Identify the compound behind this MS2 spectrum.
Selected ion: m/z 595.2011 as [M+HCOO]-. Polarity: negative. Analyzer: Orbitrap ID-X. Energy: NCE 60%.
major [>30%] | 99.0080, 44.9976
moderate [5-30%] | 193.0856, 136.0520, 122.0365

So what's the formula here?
C27H34O12
Class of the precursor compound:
Lignans, neolignans and related compounds > Lignan glycosides
NP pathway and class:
Shikimates and Phenylpropanoids > Lignans > Dibenzylbutyrolactone lignans
Can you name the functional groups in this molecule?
lactone; alcohol; methoxy; glycoside; benzene ring
Proposed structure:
COc1ccc(CC2COC(=O)C2(O)Cc2ccc(OC3OC(CO)C(O)C(O)C3O)c(OC)c2)cc1OC
Q: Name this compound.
Tracheloside
Which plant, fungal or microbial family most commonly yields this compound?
Asteraceae
